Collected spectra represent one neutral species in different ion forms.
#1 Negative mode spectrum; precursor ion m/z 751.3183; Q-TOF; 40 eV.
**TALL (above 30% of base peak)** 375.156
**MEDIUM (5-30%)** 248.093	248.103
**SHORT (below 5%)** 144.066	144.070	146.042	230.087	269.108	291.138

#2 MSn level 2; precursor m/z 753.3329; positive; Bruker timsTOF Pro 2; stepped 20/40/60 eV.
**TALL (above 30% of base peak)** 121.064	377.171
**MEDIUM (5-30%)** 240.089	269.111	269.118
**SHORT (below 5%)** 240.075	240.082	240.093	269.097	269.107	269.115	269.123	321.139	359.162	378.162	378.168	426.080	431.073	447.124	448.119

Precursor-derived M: 376.1628 from 751.3183 as [2M-H]-, 376.1628 from 753.3329 as [2M+H]+.
Which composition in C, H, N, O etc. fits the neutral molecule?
C19H24N2O6
Fragment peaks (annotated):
from the [2M+H]+ precursor, 377.171 C19H25N2O6+; 240.089 C11H14NO5+; 121.064 C8H9O+
Proposed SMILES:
COc1ccc(CN2CC(C(=O)N3CCOC(CC(=O)O)C3)CC2=O)cc1
